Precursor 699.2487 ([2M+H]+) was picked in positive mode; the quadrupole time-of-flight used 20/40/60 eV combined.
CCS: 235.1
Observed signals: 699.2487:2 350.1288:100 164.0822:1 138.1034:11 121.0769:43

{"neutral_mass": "349.1209", "formula": "C15H19N5O3S", "fragments": "138.1034 C7H12N3+, 121.0769 C7H9N2+", "smiles": "NS(=O)(=O)c1cccc(CNC(=O)NC2CCCc3cn[nH]c32)c1"}
